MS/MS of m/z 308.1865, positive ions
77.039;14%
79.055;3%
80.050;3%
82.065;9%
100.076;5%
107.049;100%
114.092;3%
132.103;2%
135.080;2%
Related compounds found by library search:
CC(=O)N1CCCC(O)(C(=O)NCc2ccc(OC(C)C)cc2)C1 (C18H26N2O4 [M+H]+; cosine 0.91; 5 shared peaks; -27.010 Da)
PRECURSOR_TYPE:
[M+H]+
What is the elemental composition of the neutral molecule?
C17H25NO4
Calculated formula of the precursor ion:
C17H26NO4+
Which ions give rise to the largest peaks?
107.049 C7H7O+, 100.076 C5H10NO+, 82.065 C5H8N+, 80.050 C5H6N+, 77.039 C6H5+
Total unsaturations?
6
Substructures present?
amide; alcohol; methoxy; benzene ring; pyrrolidine
What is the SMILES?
CCOc1ccc(CCC(=O)N2CC(OC)CC2CO)cc1
Which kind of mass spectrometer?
Bruker timsTOF Pro 2
CE:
60 eV
Collision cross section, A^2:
170.1
